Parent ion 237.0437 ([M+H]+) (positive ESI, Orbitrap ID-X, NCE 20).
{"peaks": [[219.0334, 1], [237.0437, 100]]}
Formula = C9H8N4O2S
Smiles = s1nc(C2CC2)nc1-n1cnc(C(=O)O)c1
